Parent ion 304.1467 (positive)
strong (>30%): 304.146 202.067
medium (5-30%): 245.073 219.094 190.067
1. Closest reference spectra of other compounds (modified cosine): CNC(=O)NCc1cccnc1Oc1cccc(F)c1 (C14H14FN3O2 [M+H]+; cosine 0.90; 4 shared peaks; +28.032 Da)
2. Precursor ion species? [M+H]+
3. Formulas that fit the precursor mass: C14H23FNO3P (-1.8 ppm), C16H21N3OS (-3.7 ppm), C16H18FN3O2 (+3.7 ppm), C19H17N3O (+7.5 ppm); 29 CHNOPSFCl formulas within 10 ppm
4. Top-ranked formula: C16H18FN3O2
5. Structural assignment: CC(C)NC(=O)NCc1cccnc1Oc1cccc(F)c1
6. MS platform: Bruker timsTOF Pro 2
7. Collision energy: 20 eV
8. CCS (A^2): 172.9
